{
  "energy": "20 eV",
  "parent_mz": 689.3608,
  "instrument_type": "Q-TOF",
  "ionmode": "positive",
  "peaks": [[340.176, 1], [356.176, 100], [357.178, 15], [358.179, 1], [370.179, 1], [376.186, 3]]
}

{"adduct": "[2M+Na]+", "neutral_mass": "333.1853", "formula": "C18H24FN3O2"}
